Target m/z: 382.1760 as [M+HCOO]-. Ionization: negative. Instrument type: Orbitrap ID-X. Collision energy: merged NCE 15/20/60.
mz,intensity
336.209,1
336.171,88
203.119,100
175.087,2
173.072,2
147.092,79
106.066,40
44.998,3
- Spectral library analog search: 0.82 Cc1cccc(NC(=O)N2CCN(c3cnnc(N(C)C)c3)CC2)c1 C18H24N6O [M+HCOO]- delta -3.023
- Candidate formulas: C17H27ClF3N (-1.8 ppm), C14H28ClN3O4 (+2.9 ppm), C18H22F3N3 (+3.6 ppm), C20H23N3O2 (-3.6 ppm); 17 CHNOPSFCl formulas within 5 ppm
- Candidate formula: C20H23N3O2
- Precursor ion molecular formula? C21H24N3O4-
- Neutral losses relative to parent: CH2O2 (formic acid from the adduct) to 336.171
- SMILES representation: CCC(=O)N1CCCc2ccc(NC(=O)Nc3cccc(C)c3)cc21
